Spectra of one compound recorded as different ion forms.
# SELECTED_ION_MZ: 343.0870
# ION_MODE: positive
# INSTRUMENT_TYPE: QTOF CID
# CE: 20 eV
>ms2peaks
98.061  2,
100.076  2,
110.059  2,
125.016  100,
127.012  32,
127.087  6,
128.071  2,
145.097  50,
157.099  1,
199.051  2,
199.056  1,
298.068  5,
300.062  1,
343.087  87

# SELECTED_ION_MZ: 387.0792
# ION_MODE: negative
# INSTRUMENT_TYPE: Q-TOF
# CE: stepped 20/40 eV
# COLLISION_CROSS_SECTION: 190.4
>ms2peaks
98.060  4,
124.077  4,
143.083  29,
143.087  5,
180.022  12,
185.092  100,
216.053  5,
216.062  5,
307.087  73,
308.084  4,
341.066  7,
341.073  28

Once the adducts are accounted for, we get 342.0797 from 343.0870 as [M+H]+; 342.0810 from 387.0792 as [M+HCOO]-.
- Provide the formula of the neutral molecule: C15H19ClN2O3S
- Main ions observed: from the [M+H]+ precursor, 298.068 C14H17ClNO2S+; 145.097 C6H13N2O2+; 127.087 C6H11N2O+; 125.016 C7H6Cl+
- What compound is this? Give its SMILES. NC(=O)C1(O)CCN(C(=O)CSCc2ccc(Cl)cc2)CC1
